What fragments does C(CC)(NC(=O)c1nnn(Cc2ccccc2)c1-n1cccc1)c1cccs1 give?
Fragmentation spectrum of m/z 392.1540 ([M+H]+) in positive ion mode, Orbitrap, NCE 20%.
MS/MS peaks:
125.0416; 100 "C7H9S+"
268.1194; 45 "C14H14N5O+"
91.0540; 20 "C7H7+"
251.0930; 8 "C14H11N4O+"
195.0916; 7
223.0867; 5
97.0104; 5 "C5H5S+"
212.1183; 4
149.0581; 3
168.0807; 3
308.1508; 2 "C17H18N5O+"
